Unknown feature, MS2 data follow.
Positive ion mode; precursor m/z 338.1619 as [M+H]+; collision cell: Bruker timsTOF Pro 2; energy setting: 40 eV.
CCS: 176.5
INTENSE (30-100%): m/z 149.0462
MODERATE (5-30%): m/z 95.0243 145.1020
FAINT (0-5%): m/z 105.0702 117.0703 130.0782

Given [M+H]+, one obtains M = 338.1619 - 1.0073 = 337.1546 Da.
Formula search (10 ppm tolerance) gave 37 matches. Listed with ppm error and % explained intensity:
C15H20FN5O3 -1.2 ppm, 100%
C18H19N5O2 +2.2 ppm, 100%
C18H27NOS2 +3.6 ppm, 91%
C15H23N5O2S -7.8 ppm, 100%
Result: C18H19N5O2 (+2.2 ppm, RDBE 12). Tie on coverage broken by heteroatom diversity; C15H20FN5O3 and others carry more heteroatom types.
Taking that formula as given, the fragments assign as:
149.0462 C6H5N4O+, loss of C12H15NO
145.1020 C11H13+, loss of C7H7N5O2
130.0782 C10H10+, loss of C8H10N5O2
105.0702 C8H9+, loss of C10H11N5O2
Cleaved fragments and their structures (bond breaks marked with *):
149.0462 *Cn1ncn2nccc2c1=O
145.1020 *CCCC(*)c1ccccc1C
130.0782 *CCC(*)c1ccccc1C
105.0702 *C(*)c1ccccc1C
The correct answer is 5-{2-[2-(2-methylphenyl)pyrrolidin-1-yl]-2-oxoethyl}-4H,5H-pyrazolo[1,5-d][1,2,4]triazin-4-one, C18H19N5O2, SMILES Cc1ccccc1C1CCCN1C(=O)Cn1ncn2nccc2c1=O.
